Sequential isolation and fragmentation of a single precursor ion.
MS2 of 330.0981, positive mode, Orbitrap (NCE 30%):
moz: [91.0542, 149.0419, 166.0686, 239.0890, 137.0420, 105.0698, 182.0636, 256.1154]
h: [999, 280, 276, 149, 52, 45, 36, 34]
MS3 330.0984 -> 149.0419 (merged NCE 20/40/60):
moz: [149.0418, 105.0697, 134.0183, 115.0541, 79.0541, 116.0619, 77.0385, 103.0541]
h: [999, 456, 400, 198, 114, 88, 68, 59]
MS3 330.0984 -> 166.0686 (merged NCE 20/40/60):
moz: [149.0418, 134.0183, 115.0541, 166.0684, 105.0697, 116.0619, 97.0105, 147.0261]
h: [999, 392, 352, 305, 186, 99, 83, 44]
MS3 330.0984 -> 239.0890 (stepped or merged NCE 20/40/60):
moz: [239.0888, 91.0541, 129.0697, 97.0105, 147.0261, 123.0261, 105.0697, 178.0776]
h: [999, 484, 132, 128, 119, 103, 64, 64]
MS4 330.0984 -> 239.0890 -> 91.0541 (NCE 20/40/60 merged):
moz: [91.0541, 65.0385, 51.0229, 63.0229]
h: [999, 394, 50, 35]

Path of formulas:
C18H20NOS2+ -(C9H11NOS)-> C9H9S+
C18H20NOS2+ -(C9H8OS)-> C9H12NS+
adduct	[M+H-H2O]+
formula	C18H21NO2S2
smiles	C(=O)(CSCc1ccccc1)NCC1(O)CCCc2sccc21
